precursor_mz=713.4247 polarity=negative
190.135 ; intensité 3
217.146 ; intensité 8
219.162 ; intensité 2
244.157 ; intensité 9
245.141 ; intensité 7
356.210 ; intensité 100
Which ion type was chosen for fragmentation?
[2M-H]-
Neutral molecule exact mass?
357.2165
What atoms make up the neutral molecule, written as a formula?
C19H27N5O2
Write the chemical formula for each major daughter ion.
356.210 C19H26N5O2-, 245.141 C13H17N4O-, 244.157 C13H18N5-, 217.146 C12H17N4-, 190.135 C11H16N3-
Count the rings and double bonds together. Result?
9
Structure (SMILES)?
CC(C)c1n[nH]c(C2CN(C(=O)C3(C#N)CCOCC3)CC2C2CC2)n1
Instrument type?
Bruker timsTOF Pro 2
Which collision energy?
60 eV
CCS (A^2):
269.1
